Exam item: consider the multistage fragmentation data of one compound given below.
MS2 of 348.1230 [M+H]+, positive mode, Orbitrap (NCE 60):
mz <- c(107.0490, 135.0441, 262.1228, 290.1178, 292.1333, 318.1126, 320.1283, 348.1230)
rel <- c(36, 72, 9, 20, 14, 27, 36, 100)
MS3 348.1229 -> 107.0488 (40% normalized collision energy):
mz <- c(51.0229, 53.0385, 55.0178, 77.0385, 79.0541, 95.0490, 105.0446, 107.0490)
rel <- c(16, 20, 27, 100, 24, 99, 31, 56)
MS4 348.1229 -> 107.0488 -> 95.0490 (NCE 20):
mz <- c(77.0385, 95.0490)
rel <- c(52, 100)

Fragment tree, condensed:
C21H18NO4+ -(C14H11NO3)-> C7H7O+ -(C)-> C6H7O+
1. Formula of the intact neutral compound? C21H17NO4
2. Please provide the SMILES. c1cc2c(cc1Cc1cncc(Cc3ccc4c(c3)OCO4)c1)OCO2
